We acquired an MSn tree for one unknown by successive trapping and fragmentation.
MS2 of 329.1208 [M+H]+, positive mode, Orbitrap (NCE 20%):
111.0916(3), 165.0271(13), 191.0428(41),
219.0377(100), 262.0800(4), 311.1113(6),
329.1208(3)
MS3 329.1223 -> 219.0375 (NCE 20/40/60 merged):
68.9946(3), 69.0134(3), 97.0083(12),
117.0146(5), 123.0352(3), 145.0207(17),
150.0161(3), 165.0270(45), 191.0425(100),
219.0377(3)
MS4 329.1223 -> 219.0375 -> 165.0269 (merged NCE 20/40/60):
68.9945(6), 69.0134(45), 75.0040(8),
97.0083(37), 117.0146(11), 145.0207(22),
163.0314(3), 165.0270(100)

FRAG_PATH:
C14H16F3N4O2+ -(C6H10N2)-> C8H6F3N2O2+ -(C3H2O)-> C5H4F3N2O+
Determine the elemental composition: C14H15F3N4O2. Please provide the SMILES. CC(C(=O)NCCn1cccc1)n1nc(C(F)(F)F)ccc1=O.
